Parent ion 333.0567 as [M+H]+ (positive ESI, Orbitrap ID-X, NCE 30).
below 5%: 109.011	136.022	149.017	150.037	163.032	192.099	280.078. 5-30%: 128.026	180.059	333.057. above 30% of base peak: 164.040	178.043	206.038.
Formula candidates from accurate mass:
C13H6F6N4 (-0.7 ppm), C15H13ClN4OS (-1.3 ppm), C9H14F2N2O7S (+1.3 ppm), C20H12O3S (-3.9 ppm), C12H13FN2O6S (+4.8 ppm); 51 CHNOPSFCl formulas within 5 ppm
Molecular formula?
C15H13ClN4OS
MS2 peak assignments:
206.038 C9H8N3OS+; 180.059 C8H10N3S+; 178.043 C8H8N3S+; 164.040 C8H8N2S+; 128.026 C6H7ClN+
Molecular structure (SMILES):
Cn1c(=NNC(=O)Nc2ccc(Cl)cc2)sc2ccccc21
